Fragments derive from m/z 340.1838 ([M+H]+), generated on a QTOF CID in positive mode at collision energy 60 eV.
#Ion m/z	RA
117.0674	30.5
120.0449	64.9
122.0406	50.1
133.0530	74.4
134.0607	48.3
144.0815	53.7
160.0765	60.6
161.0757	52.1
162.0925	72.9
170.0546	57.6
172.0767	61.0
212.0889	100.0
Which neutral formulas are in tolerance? C17H23F2N3O2 (+2.0 ppm), C11H25N5O7 (+3.3 ppm), C15H31FNO2PS (-9.4 ppm), C16H31Cl2NO2 (+9.8 ppm); 33 CHNOPSFCl formulas within 10 ppm
Candidate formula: C17H23F2N3O2
2D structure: C1(NC(=O)NC2(C)CCC2)CCN(c2ccccc2OC(F)F)C1
